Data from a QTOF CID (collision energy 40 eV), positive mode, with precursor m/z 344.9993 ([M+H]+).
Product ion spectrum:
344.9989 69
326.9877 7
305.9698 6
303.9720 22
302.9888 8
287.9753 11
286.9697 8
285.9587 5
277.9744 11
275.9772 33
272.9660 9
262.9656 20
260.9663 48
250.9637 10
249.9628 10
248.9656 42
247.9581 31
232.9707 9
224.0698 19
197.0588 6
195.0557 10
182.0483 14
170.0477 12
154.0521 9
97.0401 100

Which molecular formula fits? C14H9BrN4O2
Proposed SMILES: Cc1nc(Cn2cc(C#N)c(=O)c3cc(Br)ccc32)no1
